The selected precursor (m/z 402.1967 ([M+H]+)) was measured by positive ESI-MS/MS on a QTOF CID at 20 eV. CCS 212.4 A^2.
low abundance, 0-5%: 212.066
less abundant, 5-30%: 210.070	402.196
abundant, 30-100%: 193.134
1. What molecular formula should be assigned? C20H27N5O2S
2. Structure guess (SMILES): c1c(O)cccc1CN1CCN(C(=O)Nc2nnc(C3CCCCC3)s2)CC1
